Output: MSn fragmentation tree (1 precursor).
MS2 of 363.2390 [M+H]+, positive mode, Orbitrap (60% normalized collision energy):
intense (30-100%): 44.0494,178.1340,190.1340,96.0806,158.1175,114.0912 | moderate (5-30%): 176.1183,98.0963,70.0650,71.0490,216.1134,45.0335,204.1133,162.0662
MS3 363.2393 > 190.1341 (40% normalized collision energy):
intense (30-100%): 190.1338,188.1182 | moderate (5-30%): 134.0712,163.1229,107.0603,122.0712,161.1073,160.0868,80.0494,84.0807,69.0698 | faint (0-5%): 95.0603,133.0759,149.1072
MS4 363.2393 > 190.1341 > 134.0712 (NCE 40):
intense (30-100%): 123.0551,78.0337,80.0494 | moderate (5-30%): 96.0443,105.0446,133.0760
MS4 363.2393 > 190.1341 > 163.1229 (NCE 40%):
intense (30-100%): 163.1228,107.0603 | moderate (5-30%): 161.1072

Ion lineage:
C19H31N4O3+ -(C8H15NO3)-> C11H16N3+ -(C4H8)-> C7H8N3+
C19H31N4O3+ -(C8H15NO3)-> C11H16N3+ -(CHN)-> C10H15N2+
What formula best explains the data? C19H30N4O3
2D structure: O=C(CN1CCC(OCCO)CC1)Nc1ccc(N2CCCCC2)nc1
